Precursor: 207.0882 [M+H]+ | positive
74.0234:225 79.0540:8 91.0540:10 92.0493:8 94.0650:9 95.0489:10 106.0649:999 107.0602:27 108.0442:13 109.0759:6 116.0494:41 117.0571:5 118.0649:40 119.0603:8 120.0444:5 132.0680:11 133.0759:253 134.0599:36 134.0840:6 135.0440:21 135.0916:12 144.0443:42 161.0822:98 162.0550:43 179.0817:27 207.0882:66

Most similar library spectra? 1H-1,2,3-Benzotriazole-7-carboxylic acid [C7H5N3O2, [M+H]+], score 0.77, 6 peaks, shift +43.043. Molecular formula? C9H10N4O2. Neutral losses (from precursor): CH2O2 (formic acid (or H2O + CO)) to 161.0822. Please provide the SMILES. [N-]=[N+]=Nc1ccc(CC(N)C(=O)O)cc1. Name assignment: 4-Azido-L-phenylalanine. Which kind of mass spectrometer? Orbitrap ID-X. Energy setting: NCE 15%.
